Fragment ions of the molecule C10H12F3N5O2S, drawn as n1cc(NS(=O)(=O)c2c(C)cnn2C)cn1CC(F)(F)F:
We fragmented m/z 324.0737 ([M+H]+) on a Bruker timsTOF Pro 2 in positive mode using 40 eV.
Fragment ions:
BIG PEAKS, > 30 %: 110.022 97.076 [C5H9N2+]
MID-SIZE PEAKS, 5–30 %: 164.043 [C5H5F3N3+] 161.038 [C5H9N2O2S+] 83.011 [C2H2F3+]
SMALL PEAKS, ≤ 5 %: 138.040 137.032
Ion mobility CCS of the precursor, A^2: 162.7
